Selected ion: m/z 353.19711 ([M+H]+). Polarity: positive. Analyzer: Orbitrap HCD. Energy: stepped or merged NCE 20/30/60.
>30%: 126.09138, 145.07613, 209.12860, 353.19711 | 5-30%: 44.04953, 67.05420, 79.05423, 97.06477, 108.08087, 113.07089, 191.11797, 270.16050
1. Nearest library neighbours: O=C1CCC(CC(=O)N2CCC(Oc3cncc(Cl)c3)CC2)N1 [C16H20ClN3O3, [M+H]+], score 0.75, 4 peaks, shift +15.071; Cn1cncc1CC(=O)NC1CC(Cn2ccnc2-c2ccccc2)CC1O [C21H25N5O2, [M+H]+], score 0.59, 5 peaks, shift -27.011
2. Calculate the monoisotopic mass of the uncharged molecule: 352.1899
3. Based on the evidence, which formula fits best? C20H24N4O2
4. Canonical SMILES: Cc1cc(CNC2CC(Cn3ccnc3-c3ccccc3)CC2O)no1
